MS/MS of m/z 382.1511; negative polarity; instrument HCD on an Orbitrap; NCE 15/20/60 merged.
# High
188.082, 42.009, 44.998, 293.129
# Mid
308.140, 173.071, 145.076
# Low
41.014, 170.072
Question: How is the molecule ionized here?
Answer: [M+HCOO]-
Question: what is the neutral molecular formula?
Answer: C18H19N5O2
Question: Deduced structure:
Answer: Cc1ccc(C(=O)NCCc2ccc(O)cc2)c(-n2cnnn2)c1C
Question: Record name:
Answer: EiM08-39695
